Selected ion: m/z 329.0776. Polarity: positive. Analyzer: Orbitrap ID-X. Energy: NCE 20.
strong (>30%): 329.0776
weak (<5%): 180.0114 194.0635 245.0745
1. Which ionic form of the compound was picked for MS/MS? [M+H]+
2. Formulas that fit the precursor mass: C17H16N2OS2 (-0.2 ppm), C9H9F5N6O2 (-1.2 ppm), C19H11F3O2 (-2.4 ppm), C12H16F3O5P (+4.8 ppm); 44 CHNOPSFCl formulas within 5 ppm
3. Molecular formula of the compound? C17H16N2OS2
4. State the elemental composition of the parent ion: C17H17N2OS2+
5. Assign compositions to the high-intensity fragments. 194.0635 C10H12NOS+
6. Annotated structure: O=C(c1nc2ccccc2s1)N1CCC(c2ccsc2)CC1
